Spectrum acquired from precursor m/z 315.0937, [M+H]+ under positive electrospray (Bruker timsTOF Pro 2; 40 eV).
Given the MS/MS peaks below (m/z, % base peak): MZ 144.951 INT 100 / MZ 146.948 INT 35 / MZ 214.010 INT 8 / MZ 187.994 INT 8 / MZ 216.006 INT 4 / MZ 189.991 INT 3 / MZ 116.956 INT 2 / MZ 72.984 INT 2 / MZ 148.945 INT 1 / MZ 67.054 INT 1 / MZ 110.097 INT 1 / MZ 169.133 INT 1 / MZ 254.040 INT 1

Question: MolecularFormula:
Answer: C14H19ClN2O2S
Question: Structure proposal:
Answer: O=C(c1ccc(Cl)s1)N1CCN(C2CCCC2O)CC1
